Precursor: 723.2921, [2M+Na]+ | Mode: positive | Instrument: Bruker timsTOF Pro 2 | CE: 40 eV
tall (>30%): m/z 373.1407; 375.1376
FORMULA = C17H23ClN4O2
